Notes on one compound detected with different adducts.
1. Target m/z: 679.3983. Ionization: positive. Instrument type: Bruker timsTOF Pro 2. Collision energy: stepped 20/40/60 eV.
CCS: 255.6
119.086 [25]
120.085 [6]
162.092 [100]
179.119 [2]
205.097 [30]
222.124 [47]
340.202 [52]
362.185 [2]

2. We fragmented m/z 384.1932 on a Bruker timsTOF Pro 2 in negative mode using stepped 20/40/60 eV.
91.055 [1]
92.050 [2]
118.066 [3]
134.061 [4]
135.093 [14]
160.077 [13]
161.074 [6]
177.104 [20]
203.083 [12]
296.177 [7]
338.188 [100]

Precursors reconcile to 339.1955 from 679.3983 as [2M+H]+, 339.1950 from 384.1932 as [M+HCOO]-.
What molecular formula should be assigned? C20H25N3O2. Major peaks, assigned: from the [M+HCOO]- precursor, 338.188 C20H24N3O2-; 203.083 C11H11N2O2-; 177.104 C10H13N2O-; 160.077 C10H10NO-; 135.093 C8H11N2-. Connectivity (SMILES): CC(=O)Nc1cccc(C(C)NC(=O)NC(C)c2ccccc2C)c1.
